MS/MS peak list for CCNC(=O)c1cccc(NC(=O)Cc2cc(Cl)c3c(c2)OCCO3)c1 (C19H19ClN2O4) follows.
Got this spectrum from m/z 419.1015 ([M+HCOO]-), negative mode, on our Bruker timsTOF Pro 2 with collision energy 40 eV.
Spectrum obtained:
SHORT, ≤ 5 %: 163.085
MEDIUM, 5–30 %: 183.021 / 209.001 / 373.096
TALL, > 30 %: 118.029 / 154.990 / 189.066
CCS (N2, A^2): 265.1
